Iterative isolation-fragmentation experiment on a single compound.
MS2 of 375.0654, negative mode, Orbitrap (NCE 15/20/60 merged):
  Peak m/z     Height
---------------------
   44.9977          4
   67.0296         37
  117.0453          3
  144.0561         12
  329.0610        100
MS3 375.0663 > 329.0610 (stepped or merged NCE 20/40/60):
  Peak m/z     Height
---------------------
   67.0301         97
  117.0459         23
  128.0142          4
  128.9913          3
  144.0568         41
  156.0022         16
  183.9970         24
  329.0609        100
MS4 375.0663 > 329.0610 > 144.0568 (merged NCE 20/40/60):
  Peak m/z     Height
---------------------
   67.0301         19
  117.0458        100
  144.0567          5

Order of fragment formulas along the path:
C17H13ClFN4O3- -(CH2O2)-> C16H11ClFN4O- -(C8H5ClFNO)-> C8H6N3-
1. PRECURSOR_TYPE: [M+HCOO]-
2. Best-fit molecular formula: C16H12ClFN4O
3. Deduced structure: c1(-n2cccn2)ccc(C(=O)NCc2ccc(F)c(Cl)c2)cn1
